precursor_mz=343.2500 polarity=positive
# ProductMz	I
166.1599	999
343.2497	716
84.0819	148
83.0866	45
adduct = [M+H]+
candidate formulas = C20H30N4O (+2.2 ppm), C20H38S2 (+3.6 ppm), C14H32F2N4O3 (-4.5 ppm), C13H27FN10 (+6.7 ppm); 13 CHNOPSFCl formulas within 10 ppm
formula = C20H30N4O
fragments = 166.1599 C11H20N+, 84.0819 C5H10N+, 83.0866 C6H11+
groups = tertiary amine, aniline nitrogen, urea, benzene ring, piperidine
smiles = NC(=O)N1CCc2ccc(NC3CCN(C4CCCCC4)CC3)cc21
instrument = Bruker timsTOF Pro 2
collision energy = stepped 20/40/60 eV
ccs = 182.7
